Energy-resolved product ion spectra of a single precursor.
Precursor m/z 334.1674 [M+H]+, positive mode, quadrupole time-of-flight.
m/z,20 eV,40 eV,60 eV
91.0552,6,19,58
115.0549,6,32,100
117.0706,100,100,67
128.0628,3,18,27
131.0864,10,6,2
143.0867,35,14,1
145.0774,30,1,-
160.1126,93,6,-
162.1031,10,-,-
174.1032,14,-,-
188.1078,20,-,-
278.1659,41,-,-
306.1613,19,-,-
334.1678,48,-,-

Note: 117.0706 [C9H9+] is the top peak at low CE, replaced by 115.0549 [C9H7+] once the energy is high.
Formula	C19H19N5O
Smiles	CC(C(=O)NCC1Cc2ccccc21)n1nnc(-c2ccccc2)n1
